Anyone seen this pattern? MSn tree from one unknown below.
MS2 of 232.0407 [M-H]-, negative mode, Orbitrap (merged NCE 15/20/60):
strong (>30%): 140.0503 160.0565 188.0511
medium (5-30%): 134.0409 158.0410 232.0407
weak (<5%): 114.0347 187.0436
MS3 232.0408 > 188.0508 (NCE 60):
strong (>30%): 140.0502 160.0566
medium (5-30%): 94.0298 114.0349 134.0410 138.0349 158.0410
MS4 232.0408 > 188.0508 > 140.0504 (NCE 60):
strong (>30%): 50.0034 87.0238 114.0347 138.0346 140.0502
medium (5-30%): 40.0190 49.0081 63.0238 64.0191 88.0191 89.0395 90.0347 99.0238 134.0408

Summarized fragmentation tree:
C12H7FNO3- -(CO2)-> C11H7FNO- -(CHFO)-> C10H6N-
1. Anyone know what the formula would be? C12H8FNO3
2. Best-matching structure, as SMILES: c1(C(=O)O)ccc(=O)n(-c2cccc(F)c2)c1
